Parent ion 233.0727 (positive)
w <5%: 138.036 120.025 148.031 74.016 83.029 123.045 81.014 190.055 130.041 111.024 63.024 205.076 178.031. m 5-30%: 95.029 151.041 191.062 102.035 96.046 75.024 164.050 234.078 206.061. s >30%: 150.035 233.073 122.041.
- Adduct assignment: [M+H-H2O]+
- Assigned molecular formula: C12H11FN2O3
- Composition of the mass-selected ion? C12H10FN2O2+
- Seeing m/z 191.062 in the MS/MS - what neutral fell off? C2H2O
- Structure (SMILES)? c1cc(O)c(NC(=O)Cc2cc(C)on2)cc1F
- Which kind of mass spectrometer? Bruker timsTOF Pro 2
- Energy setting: 20/40/60 eV combined
- CCS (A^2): 145.6
